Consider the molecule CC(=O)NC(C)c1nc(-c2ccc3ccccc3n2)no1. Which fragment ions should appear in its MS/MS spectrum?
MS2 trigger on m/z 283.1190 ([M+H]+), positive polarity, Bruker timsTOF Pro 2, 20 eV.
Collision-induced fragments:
(86.060; 5);
(87.055; 4);
(155.061; 22);
(170.072; 30);
(198.067; 68);
(224.082; 9);
(241.109; 94);
(283.119; 100)
CCS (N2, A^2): 166.2
